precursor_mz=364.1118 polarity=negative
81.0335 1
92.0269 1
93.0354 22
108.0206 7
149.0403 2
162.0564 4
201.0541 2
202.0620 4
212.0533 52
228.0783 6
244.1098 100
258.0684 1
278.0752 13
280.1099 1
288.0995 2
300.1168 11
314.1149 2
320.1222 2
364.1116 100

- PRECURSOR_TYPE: [M-H]-
- Formulas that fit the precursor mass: C17H17F2N3O4 (+1.0 ppm), C10H25FN3O6PS (+1.4 ppm), C13H16FN9OS (+2.2 ppm), C16H22ClF2NO4 (-4.0 ppm); 103 CHNOPSFCl formulas within 10 ppm
- What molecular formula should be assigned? C17H17F2N3O4
- Give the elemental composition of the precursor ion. C17H16F2N3O4-
- Substructures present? carboxylic acid; amide; benzene ring; pyrazole
- Give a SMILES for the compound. CC(C)(C(=O)O)n1ccc(NC(=O)c2ccc(OC3CC3(F)F)cc2)n1
- Instrument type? Bruker timsTOF Pro 2
- Which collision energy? stepped 20/40/60 eV
- Collision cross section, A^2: 176.7
